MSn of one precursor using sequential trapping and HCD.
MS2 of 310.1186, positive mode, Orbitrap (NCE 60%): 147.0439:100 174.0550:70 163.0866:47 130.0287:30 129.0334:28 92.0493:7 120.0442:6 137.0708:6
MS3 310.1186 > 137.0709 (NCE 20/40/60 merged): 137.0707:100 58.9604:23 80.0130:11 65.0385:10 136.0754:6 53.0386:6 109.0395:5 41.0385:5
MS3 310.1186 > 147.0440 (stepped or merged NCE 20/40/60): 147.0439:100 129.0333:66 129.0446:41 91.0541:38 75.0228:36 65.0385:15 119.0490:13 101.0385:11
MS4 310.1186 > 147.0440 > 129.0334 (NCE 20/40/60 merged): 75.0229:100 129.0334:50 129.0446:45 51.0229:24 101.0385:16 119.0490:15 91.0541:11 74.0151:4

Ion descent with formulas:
C17H16N3O3+ -(C10H7NO2)-> C7H9N2O+
{"adduct": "[M+H]+", "formula": "C17H15N3O3", "smiles": "O=C1c2ccccc2C(=O)N1CCn1nc(C2CC2)ccc1=O"}
